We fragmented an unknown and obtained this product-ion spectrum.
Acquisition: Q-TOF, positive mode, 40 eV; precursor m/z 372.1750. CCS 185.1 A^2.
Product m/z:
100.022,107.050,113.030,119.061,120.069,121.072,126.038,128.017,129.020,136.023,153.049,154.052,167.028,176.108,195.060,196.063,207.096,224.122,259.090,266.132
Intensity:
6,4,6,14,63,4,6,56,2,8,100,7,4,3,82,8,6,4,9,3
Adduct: [M+H]+
Formula: C20H25N3O2S
Smiles: CC(=O)N(c1nc(CN2Cc3ccccc3OC(C)(C)C2)cs1)C1CC1
